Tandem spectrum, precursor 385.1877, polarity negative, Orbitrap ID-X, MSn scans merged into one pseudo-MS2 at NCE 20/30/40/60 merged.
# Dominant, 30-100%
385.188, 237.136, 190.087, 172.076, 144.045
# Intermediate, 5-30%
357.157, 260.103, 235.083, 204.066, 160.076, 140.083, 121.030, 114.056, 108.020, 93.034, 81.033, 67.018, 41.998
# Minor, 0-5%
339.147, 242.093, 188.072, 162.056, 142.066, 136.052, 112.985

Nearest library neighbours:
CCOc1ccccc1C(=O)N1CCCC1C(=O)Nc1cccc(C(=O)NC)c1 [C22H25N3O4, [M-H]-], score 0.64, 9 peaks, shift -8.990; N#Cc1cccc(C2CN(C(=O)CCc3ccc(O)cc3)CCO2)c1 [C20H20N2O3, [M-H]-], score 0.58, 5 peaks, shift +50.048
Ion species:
[M-H]-
Possible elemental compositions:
C20H34O3S2 (+0.1 ppm), C20H26N4O4 (-1.1 ppm), C13H26N10O2S (-2.9 ppm), C11H25F3N10S (+3.4 ppm), C14H31ClN4O6 (+4.6 ppm); 37 CHNOPSFCl formulas within 5 ppm
What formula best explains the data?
C20H26N4O4
Identify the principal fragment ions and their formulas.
237.136 C11H17N4O2-, 190.087 C11H12NO2-, 172.076 C11H10NO-, 144.045 C9H6NO-, 41.998 CNO-
Elucidated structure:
CCOc1ccccc1C(=O)N1CCCC1C(=O)Nc1cnn(CCOC)c1
